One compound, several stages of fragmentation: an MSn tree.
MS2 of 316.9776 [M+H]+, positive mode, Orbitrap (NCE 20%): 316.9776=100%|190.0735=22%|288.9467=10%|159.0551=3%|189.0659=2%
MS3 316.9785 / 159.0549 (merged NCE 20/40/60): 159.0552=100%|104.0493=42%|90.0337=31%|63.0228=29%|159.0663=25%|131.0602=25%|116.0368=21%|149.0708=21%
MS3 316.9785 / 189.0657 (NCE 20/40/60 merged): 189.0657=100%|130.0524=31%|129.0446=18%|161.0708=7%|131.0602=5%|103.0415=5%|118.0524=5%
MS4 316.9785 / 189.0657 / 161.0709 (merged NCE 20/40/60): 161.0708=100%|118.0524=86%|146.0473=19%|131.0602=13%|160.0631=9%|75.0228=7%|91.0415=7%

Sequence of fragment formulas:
C10H10IN2O2+, minus CH3IO gives C9H7N2O+
C10H10IN2O2+, minus HI gives C10H9N2O2+, minus CO gives C9H9N2O+
{"formula": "C10H9IN2O2", "smiles": "COC(=O)c1ccc2c(I)n(C)nc2c1"}
